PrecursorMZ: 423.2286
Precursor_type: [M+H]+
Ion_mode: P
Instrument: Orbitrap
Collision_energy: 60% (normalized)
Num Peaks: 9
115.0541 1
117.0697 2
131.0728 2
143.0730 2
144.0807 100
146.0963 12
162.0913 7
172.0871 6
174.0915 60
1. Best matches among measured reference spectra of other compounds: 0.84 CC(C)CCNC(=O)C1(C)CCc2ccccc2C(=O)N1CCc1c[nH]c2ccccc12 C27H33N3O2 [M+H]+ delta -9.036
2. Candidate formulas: C14H33ClF2N6O4 (-1.6 ppm), C25H30N2O4 (+1.8 ppm), C19H32F2N2O6 (-3.6 ppm), C19H31N6O3P (+4.3 ppm); 47 CHNOPSFCl formulas within 5 ppm
3. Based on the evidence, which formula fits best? C25H30N2O4
4. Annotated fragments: 174.0915 C11H12NO+, 162.0913 C10H12NO+, 146.0963 C10H12N+, 144.0807 C10H10N+
5. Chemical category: Organoheterocyclic compounds > Piperidines > Phenylpiperidines
6. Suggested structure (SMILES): c1(C(=O)O)ccc(C2CC(OCC)CCN2Cc2c(OC)cc(C)c3[nH]ccc23)cc1
7. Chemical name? Iptacopan
